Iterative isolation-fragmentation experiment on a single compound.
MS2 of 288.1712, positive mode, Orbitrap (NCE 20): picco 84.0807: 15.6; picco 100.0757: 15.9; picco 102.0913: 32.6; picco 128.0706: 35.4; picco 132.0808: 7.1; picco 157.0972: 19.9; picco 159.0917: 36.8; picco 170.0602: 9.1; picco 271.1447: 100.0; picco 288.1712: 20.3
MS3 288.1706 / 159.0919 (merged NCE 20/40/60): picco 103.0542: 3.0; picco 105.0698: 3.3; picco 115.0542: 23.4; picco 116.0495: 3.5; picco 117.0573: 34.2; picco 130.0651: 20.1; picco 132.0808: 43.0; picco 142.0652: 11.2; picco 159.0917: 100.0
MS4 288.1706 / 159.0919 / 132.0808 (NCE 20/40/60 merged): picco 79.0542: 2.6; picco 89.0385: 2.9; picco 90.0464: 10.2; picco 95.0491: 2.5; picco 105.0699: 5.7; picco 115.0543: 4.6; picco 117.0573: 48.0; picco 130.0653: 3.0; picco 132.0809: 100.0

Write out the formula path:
C16H22N3O2+, minus C6H11NO2 gives C10H11N2+, minus CHN gives C9H10N+
Adduct: [M+H]+
Formula: C16H21N3O2
Smiles: C1CCC(O)CN1C(=O)C(N)Cc1c[nH]c2ccccc12
